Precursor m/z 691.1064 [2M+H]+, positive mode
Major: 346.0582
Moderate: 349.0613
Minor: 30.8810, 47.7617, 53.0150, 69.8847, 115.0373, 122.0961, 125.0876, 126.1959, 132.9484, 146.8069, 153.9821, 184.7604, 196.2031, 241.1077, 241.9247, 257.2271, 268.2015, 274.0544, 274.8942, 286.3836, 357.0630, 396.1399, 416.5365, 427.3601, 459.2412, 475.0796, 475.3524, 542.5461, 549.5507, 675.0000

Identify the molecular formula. C17H15NO3S2. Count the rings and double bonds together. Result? 11. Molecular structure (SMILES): CS(=O)(=O)c1ccc(CNC(=O)c2csc3ccccc23)cc1. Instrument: Bruker timsTOF Pro 2. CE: 20 eV. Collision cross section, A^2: 286.9.
